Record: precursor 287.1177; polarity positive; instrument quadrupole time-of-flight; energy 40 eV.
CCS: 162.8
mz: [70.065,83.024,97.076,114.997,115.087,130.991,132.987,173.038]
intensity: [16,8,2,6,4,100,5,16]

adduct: [M+H]+
formula: C11H18N4O3S
smiles: CC(C)n1cc(S(=O)(=O)N(CC(N)=O)C2CC2)cn1
